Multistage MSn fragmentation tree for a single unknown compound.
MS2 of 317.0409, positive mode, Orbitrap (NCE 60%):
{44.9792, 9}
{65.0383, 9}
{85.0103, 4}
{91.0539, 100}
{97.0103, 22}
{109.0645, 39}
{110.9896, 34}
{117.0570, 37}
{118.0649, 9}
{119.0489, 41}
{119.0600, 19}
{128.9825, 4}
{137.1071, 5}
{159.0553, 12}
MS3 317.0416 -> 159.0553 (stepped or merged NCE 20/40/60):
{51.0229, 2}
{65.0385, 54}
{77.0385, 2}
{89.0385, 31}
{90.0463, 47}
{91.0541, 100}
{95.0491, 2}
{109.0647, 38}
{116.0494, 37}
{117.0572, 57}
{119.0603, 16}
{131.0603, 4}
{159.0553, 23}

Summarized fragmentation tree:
C15H13N2O2S2+ -(C6H6OS2)-> C9H7N2O+
- How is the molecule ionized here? [M+H]+
- MolecularFormula: C15H12N2O2S2
- Enter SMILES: Cc1cccc(-c2nnc(SCC(=O)c3cccs3)o2)c1
